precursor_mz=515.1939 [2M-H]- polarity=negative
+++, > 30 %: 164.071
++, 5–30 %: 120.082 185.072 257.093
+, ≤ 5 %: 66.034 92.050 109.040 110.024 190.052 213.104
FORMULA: C14H14N2O3
SMILES: O=C(O)CCc1ccc(NC(=O)c2ccc[nH]2)cc1
INSTRUMENT: Bruker timsTOF Pro 2
COLLISION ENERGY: 60 eV
CCS: 218.7
